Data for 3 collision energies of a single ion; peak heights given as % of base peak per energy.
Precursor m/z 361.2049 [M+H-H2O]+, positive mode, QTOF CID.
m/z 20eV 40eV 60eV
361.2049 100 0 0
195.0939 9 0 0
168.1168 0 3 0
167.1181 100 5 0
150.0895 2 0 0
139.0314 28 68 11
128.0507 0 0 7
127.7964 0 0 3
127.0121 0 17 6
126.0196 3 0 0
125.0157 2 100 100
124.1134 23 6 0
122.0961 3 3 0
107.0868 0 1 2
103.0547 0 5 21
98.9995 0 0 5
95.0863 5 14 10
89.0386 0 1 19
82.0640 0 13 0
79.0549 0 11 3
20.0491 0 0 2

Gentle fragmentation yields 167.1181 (C9H15N2O+) as the main ion, while stronger fragmentation makes 125.0157 (C7H6Cl+) the main ion.
formula: C21H31ClN2O2
name: N-[1-(4-chlorophenyl)-3,3-dimethylbutyl]-4-cyclopropyl-4-hydroxypiperidine-1-carboxamide
smiles: CC(C)(C)CC(NC(=O)N1CCC(O)(C2CC2)CC1)c1ccc(Cl)cc1
